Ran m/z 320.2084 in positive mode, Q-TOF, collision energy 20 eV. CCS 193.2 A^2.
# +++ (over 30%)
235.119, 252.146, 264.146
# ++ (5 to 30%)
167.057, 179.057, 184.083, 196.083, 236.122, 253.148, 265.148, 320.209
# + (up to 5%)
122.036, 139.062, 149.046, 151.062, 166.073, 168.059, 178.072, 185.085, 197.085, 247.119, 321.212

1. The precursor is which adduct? [M+H]+
2. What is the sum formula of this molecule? C16H25N5O2
3. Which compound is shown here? N-cyclopentyl-2-(4-{[(3-methylbut-2-en-1-yl)carbamoyl]amino}-1H-pyrazol-1-yl)acetamide
4. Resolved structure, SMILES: C1CCCC1NC(=O)Cn1cc(NC(=O)NCC=C(C)C)cn1
